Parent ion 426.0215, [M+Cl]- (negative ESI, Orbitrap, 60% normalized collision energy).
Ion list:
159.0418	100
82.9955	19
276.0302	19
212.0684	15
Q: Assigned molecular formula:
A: C16H16F3NO3S2
Q: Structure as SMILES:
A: O=S(=O)(NC1(c2cccs2)CCOCC1)c1ccc(C(F)(F)F)cc1
